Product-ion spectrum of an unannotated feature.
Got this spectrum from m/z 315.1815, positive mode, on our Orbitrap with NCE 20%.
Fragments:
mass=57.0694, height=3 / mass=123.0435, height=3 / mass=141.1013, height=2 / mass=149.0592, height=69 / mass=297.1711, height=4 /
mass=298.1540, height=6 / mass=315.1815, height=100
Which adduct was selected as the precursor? [M+H]+
Precursor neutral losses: H3N (ammonia) to 298.1540, H2O (water) to 297.1711
Based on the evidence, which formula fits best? C17H22N4O2
Which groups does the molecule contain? amide, aniline nitrogen, benzene ring, pyrimidine
Structure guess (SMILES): CCOc1ccc(C(=O)NCc2cc(C)nc(N(C)C)n2)cc1
